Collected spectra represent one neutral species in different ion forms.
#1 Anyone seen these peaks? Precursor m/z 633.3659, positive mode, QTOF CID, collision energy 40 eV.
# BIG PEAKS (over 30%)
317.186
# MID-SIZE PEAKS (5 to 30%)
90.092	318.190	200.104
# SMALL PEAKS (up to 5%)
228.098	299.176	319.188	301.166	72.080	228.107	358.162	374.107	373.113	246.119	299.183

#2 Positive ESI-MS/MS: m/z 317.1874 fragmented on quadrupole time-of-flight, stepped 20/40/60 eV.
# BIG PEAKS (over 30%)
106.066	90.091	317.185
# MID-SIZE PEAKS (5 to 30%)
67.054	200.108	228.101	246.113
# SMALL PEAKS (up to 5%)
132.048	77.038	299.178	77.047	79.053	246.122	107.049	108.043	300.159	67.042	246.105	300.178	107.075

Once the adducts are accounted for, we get 316.1793 from 633.3659 as [2M+H]+, 316.1801 from 317.1874 as [M+H]+.
1. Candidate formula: C18H24N2O3
2. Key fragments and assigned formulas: from the [2M+H]+ precursor, 317.186 C18H25N2O3+; 299.176 C18H23N2O2+; 90.092 C4H12NO+
3. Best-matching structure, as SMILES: CCC(CO)NC(=O)Cc1ccc(NC(=O)C2CC=CC2)cc1
